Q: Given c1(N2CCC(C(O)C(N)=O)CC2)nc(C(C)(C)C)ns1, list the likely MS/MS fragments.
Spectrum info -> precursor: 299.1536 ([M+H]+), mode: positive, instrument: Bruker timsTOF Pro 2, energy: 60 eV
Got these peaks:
| Ion m/z | Abund % | assignment |
| --- | --- | --- |
| 80.050 | 44 | C5H6N+ |
| 82.065 | 72 | C5H8N+ |
| 84.081 | 74 | C5H10N+ |
| 96.081 | 32 | C6H10N+ |
| 114.037 | 73 |  |
| 143.064 | 41 | C6H11N2S+ |
| 168.060 | 48 | C7H10N3S+ |
| 211.078 | 37 |  |
| 224.085 | 86 | C10H14N3OS+ |
| 238.102 | 100 | C11H16N3OS+ |
| 239.108 | 52 |  |
| 254.132 | 52 | C12H20N3OS+ |
CCS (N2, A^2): 172.8
